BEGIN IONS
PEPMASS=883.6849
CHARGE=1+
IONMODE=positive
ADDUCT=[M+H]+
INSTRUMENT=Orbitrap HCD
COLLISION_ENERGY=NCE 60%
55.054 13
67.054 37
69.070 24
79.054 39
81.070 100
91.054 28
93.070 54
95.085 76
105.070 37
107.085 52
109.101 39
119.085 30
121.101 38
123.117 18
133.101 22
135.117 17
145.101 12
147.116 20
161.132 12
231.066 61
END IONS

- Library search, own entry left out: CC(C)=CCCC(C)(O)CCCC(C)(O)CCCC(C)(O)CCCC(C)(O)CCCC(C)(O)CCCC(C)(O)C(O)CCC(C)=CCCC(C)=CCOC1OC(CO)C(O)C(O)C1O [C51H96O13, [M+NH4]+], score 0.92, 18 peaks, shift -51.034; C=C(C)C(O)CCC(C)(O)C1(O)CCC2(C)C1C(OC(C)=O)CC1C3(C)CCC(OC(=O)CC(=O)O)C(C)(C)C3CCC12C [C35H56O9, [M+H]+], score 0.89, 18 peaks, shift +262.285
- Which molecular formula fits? C51H94O11
- Which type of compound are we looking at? Polyterpenoids
- Deduced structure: CC(C)=CCCC(C)(O)CCCC(C)(O)CCCC(C)(O)CCCC(C)(O)CCCC(C)(O)CCCC(C)=CCCC(C)=CCCC(C)=CCOC1OC(CO)C(O)C(O)C1O
